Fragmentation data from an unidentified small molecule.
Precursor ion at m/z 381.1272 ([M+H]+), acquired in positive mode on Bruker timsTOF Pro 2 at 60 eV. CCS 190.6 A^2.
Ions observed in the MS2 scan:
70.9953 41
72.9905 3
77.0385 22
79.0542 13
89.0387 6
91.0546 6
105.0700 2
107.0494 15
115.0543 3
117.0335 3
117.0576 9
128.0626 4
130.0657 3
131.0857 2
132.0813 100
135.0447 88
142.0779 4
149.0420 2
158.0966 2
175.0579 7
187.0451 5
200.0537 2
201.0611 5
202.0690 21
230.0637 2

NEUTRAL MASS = 380.1195
PRECURSOR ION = C21H21N2O3S+
FRAGMENTS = 135.0447 C8H7O2+; 132.0813 C9H10N+; 77.0385 C6H5+
DIAGNOSTIC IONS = 91.0546 = benzyl/tropylium; 77.0385 = phenyl
FORMULA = C21H20N2O3S
RDBE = 13
SMILES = Cc1ccc(-c2nc(CC(=O)NCc3cccc(C(=O)O)c3)cs2)c(C)c1
